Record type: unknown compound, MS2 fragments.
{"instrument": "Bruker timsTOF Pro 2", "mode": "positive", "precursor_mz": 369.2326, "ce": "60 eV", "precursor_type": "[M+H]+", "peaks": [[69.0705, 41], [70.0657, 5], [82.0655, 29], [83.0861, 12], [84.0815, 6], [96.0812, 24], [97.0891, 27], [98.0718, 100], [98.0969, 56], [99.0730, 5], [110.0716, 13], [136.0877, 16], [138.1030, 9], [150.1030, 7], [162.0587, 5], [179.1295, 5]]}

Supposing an [M+H]+ ion, M works out to 369.2326 - 1.0073 = 368.2253 Da.
Mass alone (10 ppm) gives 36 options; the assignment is C18H32N4O2S, error +2.0 ppm, RDBE 5.
Major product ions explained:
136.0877 C7H10N3+, loss of C11H23NO2S
98.0969 C6H12N+, loss of C12H21N3O2S
98.0718 C4H8N3+, loss of C14H25NO2S
97.0891 C6H11N+, loss of C12H22N3O2S
96.0812 C6H10N+, loss of C12H23N3O2S
82.0655 C5H8N+, loss of C13H25N3O2S
69.0705 C5H9+, loss of C13H24N4O2S
Fragmentation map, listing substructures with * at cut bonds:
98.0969 *CC1CCCN(*)C1
98.0718 *n1nc(C)nc1C
97.0891 *CC1CCCN(*)C1
96.0812 *CC1CCCN(*)C1
Record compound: 1-(2-cyclohexylethanesulfonyl)-3-[(3,5-dimethyl-1H-1,2,4-triazol-1-yl)methyl]piperidine [C18H32N4O2S] Cc1nc(C)n(CC2CCCN(S(=O)(=O)CCC3CCCCC3)C2)n1
Alternative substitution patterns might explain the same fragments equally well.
